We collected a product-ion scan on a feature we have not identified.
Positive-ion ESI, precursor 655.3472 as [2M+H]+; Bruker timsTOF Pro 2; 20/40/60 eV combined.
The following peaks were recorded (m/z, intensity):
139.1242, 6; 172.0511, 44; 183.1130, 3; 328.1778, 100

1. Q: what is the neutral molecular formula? C17H21N5O2
2. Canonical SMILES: CNC(=O)CC1CCN(C(=O)c2cnn(-c3cccnc3)c2)CC1
